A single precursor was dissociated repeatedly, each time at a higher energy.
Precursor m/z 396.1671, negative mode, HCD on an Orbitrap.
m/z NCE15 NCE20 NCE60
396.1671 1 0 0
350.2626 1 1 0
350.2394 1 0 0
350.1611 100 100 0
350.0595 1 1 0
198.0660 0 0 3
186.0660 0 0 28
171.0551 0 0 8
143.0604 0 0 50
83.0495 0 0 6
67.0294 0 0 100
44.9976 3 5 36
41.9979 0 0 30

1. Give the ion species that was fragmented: [M+HCOO]-
2. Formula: C19H21N5O2
3. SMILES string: O=C(NC1CC(Cn2cccn2)CC1O)c1cccc(-c2ccn[nH]2)c1
4. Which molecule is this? rac-N-[(1R,2R)-2-hydroxy-4-[(1H-pyrazol-1-yl)methyl]cyclopentyl]-3-(1H-pyrazol-3-yl)benzamide
